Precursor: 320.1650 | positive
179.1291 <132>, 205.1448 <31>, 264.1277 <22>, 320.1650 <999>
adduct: [M+H]+
neutral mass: 319.1579
formula: C14H21N7S
fragments: 205.1448 C11H17N4+; 179.1291 C9H15N4+
smiles: Cc1cc(N(C)C)nc(N2CCN(c3nnc(C)s3)CC2)n1
instrument: Orbitrap ID-X
collision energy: 20% (normalized)
